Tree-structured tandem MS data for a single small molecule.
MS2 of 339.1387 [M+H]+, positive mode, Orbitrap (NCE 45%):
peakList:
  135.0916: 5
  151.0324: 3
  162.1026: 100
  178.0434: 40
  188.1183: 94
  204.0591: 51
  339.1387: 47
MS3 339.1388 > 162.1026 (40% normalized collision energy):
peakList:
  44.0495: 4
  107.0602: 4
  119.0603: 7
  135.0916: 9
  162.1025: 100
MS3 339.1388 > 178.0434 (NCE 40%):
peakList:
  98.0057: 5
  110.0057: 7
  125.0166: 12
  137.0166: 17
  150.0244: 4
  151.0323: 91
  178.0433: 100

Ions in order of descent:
C17H19N6S+ -(C8H7N3S)-> C9H12N3+
C17H19N6S+ -(C9H11N3)-> C8H8N3S+
Based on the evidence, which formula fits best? C17H18N6S
Assigned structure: c1(N2CCN(c3ncnc4c3CCC4)CC2)nc2cnccc2s1
